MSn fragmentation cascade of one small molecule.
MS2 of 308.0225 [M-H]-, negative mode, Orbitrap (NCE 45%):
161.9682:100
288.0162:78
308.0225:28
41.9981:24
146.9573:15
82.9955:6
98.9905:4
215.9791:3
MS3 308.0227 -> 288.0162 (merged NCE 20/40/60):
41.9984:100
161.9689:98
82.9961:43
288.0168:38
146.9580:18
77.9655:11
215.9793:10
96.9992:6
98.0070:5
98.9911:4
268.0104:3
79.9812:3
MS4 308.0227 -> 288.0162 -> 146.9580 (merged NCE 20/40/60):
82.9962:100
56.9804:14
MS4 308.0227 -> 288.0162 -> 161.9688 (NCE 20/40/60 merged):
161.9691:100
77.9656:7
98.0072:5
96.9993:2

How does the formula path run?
C11H12F2NO3S2- -(FH)-> C11H11FNO3S2- -(C7H8FNO)-> C4H3O2S2-
C11H12F2NO3S2- -(FH)-> C11H11FNO3S2- -(C7H7FO)-> C4H4NO2S2-
FORMULA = C11H13F2NO3S2
SMILES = O=C(NS(=O)(=O)c1ccsc1)C1CCCC(F)(F)C1
